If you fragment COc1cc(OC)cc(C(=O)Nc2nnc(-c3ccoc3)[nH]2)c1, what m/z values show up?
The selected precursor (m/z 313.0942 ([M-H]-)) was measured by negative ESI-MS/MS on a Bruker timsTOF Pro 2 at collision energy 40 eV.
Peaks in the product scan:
175.0265(100) C7H3N4O2- | 297.0637(30) C14H9N4O4- | 239.0579(19) C12H7N4O2- | 147.0320(18) C6H3N4O- | 122.0377(16) | 283.0475(14) C13H7N4O4- | 282.0407(12) C13H6N4O4-
Collision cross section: 178.7
